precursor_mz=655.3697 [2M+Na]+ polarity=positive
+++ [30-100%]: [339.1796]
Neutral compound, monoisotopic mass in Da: 316.1899
Write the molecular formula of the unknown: C17H24N4O2
Fragment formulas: 339.1796 C17H24N4NaO2+
Which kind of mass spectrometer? Bruker timsTOF Pro 2
CE: 60 eV
Collision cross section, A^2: 260.9
